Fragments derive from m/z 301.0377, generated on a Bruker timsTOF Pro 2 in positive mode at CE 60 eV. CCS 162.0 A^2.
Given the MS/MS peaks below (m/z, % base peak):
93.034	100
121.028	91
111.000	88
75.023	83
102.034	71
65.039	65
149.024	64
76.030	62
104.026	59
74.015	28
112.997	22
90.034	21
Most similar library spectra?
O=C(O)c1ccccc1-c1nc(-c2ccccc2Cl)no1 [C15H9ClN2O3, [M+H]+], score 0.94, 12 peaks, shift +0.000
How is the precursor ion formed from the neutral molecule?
[M+H]+
Top-ranked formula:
C15H9ClN2O3
Q: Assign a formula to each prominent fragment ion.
121.028 C7H5O2+, 111.000 C6H4Cl+, 93.034 C6H5O+, 76.030 C6H4+, 75.023 C6H3+
Single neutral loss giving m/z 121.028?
C8H5ClN2O
What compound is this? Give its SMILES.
O=C(O)c1ccccc1-c1nc(-c2ccc(Cl)cc2)no1
